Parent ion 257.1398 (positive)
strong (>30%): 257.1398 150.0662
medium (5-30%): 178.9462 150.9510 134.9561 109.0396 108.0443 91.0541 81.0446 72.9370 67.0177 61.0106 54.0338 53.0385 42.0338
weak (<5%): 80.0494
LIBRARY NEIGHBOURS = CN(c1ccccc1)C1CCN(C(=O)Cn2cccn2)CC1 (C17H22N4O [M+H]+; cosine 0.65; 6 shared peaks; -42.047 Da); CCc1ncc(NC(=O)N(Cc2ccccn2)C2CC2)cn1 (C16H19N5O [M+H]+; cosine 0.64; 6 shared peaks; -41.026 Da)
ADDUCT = [M+H]+
NEUTRAL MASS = 256.1324
FORMULA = C14H16N4O
FRAGMENTS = 150.0662 C7H8N3O+, 91.0541 C7H7+, 42.0338 C2H4N+
GROUPS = amide; benzene ring; pyrimidine
SMILES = Cc1nc(N)nc(C)c1C(=O)NCc1ccccc1
INSTRUMENT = Orbitrap ID-X, MSn scans merged into one pseudo-MS2
COLLISION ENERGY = stepped or merged NCE 20/30/40/60
